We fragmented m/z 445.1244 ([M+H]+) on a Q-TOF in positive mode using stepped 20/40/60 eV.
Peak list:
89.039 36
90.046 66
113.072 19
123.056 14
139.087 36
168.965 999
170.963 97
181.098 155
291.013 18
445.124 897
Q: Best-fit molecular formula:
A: C21H25BrN4O2
Q: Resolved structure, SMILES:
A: Cc1nn(Cc2cccc(Br)c2)c(C)c1C(=O)N1CCC2(CC1)CNC(=O)C2
